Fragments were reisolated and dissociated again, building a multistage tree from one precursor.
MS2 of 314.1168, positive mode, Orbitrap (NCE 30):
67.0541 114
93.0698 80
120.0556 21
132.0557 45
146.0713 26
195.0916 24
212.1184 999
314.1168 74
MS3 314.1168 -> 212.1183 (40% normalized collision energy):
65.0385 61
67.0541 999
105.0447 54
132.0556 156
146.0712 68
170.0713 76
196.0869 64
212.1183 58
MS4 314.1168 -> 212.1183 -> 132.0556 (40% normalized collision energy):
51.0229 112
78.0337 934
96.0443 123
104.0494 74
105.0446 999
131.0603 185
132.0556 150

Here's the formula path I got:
C16H17ClN5+ -(C3H3ClN2)-> C13H14N3+ -(C6H8)-> C7H6N3+
{"adduct": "[M+H]+", "formula": "C16H16ClN5", "smiles": "N#Cc1ncccc1N1C2CCC1CC(n1cc(Cl)cn1)C2"}
